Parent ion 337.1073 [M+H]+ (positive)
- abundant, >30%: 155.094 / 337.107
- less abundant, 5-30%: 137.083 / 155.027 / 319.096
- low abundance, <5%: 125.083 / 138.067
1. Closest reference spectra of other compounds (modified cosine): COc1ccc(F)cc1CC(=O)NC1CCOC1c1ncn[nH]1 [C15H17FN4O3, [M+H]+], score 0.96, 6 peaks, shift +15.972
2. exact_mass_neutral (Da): 336.0989
3. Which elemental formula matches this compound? C15H17ClN4O3
4. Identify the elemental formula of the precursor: C15H18ClN4O3+
5. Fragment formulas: 319.096 C15H16ClN4O2+; 155.094 C6H11N4O+; 137.083 C6H9N4+
6. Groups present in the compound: amide; methoxy; benzene ring; aryl chloride
7. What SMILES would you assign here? COc1cc(CC(=O)NC2CCOC2c2ncn[nH]2)ccc1Cl
8. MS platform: Bruker timsTOF Pro 2
9. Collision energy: 20 eV
